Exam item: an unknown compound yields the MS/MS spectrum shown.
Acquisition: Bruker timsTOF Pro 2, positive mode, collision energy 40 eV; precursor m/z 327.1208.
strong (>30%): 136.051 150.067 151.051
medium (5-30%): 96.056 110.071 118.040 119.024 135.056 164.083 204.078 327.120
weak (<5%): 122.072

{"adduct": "[M+H]+", "formula": "C15H14N6O3", "smiles": "COc1cc(-c2noc(C3CC(=O)N(c4cn[nH]c4)C3)n2)ccn1", "name": "4-[3-(2-methoxypyridin-4-yl)-1,2,4-oxadiazol-5-yl]-1-(1H-pyrazol-4-yl)pyrrolidin-2-one"}
